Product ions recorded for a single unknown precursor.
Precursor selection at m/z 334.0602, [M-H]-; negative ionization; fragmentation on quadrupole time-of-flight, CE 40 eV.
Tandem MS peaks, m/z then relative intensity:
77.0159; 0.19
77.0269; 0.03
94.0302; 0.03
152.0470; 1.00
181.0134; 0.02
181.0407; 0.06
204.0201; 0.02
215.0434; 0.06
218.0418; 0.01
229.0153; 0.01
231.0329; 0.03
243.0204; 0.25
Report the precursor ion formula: C15H13ClN3O4-. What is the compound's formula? C15H14ClN3O4. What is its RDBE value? 10. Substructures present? carboxylic acid, amide, methoxy, benzene ring, aryl chloride. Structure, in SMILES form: COc1ccc(C(=O)NC(CC(=O)O)c2cccc(Cl)c2)nn1.
